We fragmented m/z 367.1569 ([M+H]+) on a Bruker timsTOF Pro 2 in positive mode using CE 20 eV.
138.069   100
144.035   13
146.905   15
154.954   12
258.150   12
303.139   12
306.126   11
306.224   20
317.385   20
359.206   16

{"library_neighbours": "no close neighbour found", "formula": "C20H19FN4O2", "groups": "carboxylic acid, tertiary amine, benzene ring, aryl fluoride", "smiles": "Cc1c(C(=O)O)nnn1-c1cccc2c1CCN(Cc1ccccc1F)C2"}
